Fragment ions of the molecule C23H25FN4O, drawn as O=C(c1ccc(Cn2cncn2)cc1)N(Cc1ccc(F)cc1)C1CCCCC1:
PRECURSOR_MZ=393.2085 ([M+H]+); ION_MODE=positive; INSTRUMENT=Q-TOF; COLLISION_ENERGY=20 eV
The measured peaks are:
91.0545 9 C7H7+
109.0452 9 C7H6F+
206.1343 36 C13H17FN+
242.0978 10 C15H13FNO+
296.1811 22 C20H23FN+
311.1303 14 C17H16FN4O+
324.1760 58 C21H23FNO+
393.2090 100 C23H26FN4O+
